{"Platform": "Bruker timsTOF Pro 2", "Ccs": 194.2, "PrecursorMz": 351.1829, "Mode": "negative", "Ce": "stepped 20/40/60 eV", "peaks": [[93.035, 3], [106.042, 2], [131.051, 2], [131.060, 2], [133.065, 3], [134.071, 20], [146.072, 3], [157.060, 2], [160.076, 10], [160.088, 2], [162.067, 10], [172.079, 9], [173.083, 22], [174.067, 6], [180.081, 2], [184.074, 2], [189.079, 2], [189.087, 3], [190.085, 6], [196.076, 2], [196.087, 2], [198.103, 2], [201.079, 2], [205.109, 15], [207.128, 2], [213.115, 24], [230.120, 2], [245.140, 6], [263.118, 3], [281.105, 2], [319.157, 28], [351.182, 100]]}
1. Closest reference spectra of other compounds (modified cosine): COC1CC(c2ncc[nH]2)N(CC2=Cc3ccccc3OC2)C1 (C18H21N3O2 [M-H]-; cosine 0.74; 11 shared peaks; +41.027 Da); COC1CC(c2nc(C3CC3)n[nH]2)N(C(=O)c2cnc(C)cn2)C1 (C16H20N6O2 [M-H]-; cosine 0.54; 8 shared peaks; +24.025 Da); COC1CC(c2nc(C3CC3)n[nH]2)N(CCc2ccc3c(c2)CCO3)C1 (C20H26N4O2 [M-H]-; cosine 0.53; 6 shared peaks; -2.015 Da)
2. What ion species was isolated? [M-H]-
3. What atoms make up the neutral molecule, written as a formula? C20H24N4O2
4. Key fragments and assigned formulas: 319.157 C19H19N4O-; 213.115 C12H13N4-; 205.109 C10H13N4O-; 173.083 C9H9N4-; 134.071 C7H8N3-
5. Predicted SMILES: COC1CC(c2nc(C3CC3)n[nH]2)N(CC2=Cc3ccccc3OC2)C1
